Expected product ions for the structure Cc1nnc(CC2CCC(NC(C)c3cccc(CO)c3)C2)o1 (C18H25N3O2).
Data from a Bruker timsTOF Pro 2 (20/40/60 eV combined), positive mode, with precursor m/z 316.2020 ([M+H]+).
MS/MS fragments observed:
316.2028 40 C18H26N3O2+
182.1300 100 C9H16N3O+
165.1033 50 C9H13N2O+
135.0814 72 C9H11O+
117.0710 23 C9H9+
115.0552 11 C9H7+
105.0709 45 C8H9+
99.0565 10 C4H7N2O+
